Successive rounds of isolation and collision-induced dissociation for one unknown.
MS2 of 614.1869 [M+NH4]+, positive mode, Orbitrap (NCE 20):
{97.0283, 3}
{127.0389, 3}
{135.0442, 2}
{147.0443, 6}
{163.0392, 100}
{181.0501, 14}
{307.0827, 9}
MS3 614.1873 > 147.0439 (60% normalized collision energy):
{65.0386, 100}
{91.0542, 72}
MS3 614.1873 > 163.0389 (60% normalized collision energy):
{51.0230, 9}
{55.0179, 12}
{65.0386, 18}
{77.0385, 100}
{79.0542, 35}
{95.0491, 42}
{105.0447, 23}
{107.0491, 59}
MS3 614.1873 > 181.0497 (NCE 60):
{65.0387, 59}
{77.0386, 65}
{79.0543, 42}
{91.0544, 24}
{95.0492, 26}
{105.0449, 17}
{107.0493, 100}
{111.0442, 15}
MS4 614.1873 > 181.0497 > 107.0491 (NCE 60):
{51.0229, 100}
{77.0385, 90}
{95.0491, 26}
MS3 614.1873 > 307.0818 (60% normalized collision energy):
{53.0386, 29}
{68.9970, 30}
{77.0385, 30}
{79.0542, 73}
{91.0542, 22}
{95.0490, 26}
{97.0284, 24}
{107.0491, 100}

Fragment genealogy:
C30H32NO13+ -(C21H25NO11)-> C9H7O2+
C30H32NO13+ -(C21H25NO10)-> C9H7O3+
C30H32NO13+ -(C21H23NO9)-> C9H9O4+ -(C2H2O3)-> C7H7O+
C30H32NO13+ -(C15H17NO6)-> C15H15O7+
Best-fit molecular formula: C30H28O13. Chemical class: Lipids and lipid-like molecules / Saccharolipids. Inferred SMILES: O=C1C=CC(O)(C=CC(=O)OCC2OC(Oc3ccc(O)cc3)C(O)C(OC(=O)C=CC3(O)C=CC(=O)C=C3)C2O)C=C1.
